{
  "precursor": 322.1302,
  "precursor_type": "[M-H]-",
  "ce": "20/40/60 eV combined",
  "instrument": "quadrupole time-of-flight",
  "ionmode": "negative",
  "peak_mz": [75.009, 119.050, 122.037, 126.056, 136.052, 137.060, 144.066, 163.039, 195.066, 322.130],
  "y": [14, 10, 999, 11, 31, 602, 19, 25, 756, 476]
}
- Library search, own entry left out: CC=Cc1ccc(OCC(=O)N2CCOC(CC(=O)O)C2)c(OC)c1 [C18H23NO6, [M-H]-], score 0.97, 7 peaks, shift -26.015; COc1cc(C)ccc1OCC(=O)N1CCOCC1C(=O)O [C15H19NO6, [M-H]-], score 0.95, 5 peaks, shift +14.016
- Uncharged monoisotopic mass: 323.1369
- Formula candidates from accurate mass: C16H21NO6 (+1.8 ppm), C11H21F4NO5 (+5.9 ppm), C9H18FN7O5 (+6.6 ppm), C14H20F3NO4 (+9.4 ppm); 33 CHNOPSFCl formulas within 10 ppm
- What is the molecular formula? C16H21NO6
- Deduced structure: COc1cc(C)ccc1OCC(=O)N1CCOC(CC(=O)O)C1
